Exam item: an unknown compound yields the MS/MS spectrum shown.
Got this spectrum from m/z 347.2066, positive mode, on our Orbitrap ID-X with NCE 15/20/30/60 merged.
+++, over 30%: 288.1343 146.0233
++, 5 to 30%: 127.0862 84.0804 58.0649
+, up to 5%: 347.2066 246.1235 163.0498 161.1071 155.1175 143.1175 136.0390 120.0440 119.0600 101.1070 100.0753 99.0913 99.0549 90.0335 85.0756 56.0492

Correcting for [M+H]+, the parent compound comes out at 347.2066 - 1.0073 = 346.1993 Da.
There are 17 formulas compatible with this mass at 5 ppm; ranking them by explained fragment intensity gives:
C18H26N4O3 -3.4 ppm, 59%
C10H28ClFN8O2 -4.2 ppm, 47%
C12H27N8O2P -0.4 ppm, 31%
Highest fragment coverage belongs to C18H26N4O3, which deviates by -3.4 ppm and has RDBE 8.
Going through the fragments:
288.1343 C15H18N3O3+, loss of C3H9N
146.0233 C8H4NO2+, loss of C10H23N3O
143.1175 C7H15N2O+, loss of C11H12N2O2
127.0862 C6H11N2O+, loss of C12H16N2O2
119.0600 C7H7N2+, loss of C11H20N2O3
90.0335 C6H4N+, loss of C12H23N3O3
84.0804 C5H10N+, loss of C13H17N3O3
58.0649 C3H8N+, loss of C15H19N3O3
56.0492 C3H6N+, loss of C15H21N3O3
Here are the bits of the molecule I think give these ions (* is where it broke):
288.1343 *C(=O)c1ccc(NC(=O)N2CCCN(C(C)=O)CC2)cc1
146.0233 *C(=O)Nc1ccc(C(*)=O)cc1
143.1175 *N1CCCN(C(C)=O)CC1
90.0335 *Nc1ccc(*)cc1
So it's CC(=O)N1CCCN(C(=O)Nc2ccc(C(=O)NC(C)C)cc2)CC1, which fits C18H26N4O3.
